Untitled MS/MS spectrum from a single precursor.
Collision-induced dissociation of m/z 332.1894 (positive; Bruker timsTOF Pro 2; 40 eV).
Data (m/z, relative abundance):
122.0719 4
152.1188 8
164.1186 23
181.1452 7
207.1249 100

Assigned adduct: [M+H]+. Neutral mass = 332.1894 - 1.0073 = 331.1821 Da.
Formula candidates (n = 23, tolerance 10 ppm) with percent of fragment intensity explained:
C14H23F2N5O2 +0.4 ppm, 100%
C16H29NO4S +1.2 ppm, 100%
C17H22FN5O +3.9 ppm, 100%
Tie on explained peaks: C17H22FN5O vs C14H23F2N5O2. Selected C17H22FN5O at +3.9 ppm, RDBE 9.
My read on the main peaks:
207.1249 C10H15N4O+, loss of C7H8FN
181.1452 C9H17N4+, loss of C8H6FNO
164.1186 C9H14N3+, loss of C8H9FN2O
Likely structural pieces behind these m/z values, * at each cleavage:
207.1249 *C(=O)NCCc1nnc2n1CCCCC2
181.1452 *NCCc1nnc2n1CCCCC2
164.1186 *CCc1nnc2n1CCCCC2
The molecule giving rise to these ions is O=C(NCCc1nnc2n1CCCCC2)NCc1ccccc1F (C17H22FN5O).
